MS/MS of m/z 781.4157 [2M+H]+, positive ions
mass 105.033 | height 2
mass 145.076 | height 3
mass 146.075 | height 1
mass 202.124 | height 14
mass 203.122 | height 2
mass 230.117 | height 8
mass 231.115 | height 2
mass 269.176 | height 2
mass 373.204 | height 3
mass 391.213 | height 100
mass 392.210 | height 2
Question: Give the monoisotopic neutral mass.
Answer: 390.2056
Question: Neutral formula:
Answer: C23H26N4O2
Question: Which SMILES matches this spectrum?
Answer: CC1(C(=O)NCCc2ccc3cn[nH]c3c2)CCCN(C(=O)c2ccccc2)C1
Question: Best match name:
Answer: 1-benzoyl-N-[2-(1H-indazol-6-yl)ethyl]-3-methylpiperidine-3-carboxamide
Question: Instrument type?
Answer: Bruker timsTOF Pro 2
Question: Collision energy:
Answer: 20/40/60 eV combined
Question: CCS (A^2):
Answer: 266.4
